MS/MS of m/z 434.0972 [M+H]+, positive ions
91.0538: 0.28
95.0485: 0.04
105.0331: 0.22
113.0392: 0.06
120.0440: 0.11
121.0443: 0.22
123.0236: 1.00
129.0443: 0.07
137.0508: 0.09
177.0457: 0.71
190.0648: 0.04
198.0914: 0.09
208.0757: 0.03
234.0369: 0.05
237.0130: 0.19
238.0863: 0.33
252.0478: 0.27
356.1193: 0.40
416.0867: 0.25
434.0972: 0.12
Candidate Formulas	C17H15F4N3O6 (+0.5 ppm), C23H16FN3O3S (+0.7 ppm), C16H18F6NO4P (+5.0 ppm); 135 CHNOPSFCl formulas within 5 ppm
Formula	C23H16FN3O3S
Smiles	O=C(CSc1nnc(-c2cccc(F)c2)o1)Nc1ccccc1C(=O)c1ccccc1
Instrument	Orbitrap ID-X
Collision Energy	NCE 20/30/60 merged
